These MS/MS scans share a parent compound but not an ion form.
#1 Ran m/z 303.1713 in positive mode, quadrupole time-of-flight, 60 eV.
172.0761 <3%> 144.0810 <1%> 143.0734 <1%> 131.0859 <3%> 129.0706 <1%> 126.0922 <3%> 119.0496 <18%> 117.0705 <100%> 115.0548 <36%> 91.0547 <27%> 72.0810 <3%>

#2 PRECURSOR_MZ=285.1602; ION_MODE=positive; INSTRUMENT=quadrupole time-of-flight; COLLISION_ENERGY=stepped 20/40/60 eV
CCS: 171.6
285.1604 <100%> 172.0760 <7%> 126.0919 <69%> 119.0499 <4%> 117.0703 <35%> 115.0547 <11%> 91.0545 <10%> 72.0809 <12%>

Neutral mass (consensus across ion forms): 302.1640 from 303.1713 as [M+H]+; 302.1635 from 285.1602 as [M+H-H2O]+
Question: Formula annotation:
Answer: C17H22N2O3
Question: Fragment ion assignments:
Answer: from the [M+H-H2O]+ precursor, 172.0760 C11H10NO+; 126.0919 C7H12NO+; 91.0545 C7H7+; 72.0809 C4H10N+
Question: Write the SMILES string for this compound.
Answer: Cc1ccc(-c2cnc(CCC(=O)N(C)C(C)CO)o2)cc1
